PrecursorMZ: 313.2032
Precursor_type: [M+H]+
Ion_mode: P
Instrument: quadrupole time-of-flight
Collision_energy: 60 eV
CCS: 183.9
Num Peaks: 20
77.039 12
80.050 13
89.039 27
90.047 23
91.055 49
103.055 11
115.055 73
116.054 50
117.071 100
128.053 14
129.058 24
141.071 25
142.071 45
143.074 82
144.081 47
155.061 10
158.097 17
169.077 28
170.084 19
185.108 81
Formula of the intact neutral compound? C18H24N4O
Resolved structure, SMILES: Cc1cc(C)n(-c2ccc(CN3CCC(CC(N)=O)C3)cc2)n1
